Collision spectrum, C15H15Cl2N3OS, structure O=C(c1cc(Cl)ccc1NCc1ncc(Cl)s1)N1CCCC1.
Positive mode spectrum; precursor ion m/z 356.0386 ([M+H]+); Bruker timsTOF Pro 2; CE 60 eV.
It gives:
[166.006]=1.00 C8H5ClNO+, [119.967]=0.61 C3H3ClNS+, [131.968]=0.45 C4H3ClNS+, [111.000]=0.43 C6H4Cl+, [92.956]=0.30, [87.995]=0.30, [138.011]=0.24 C7H5ClN+
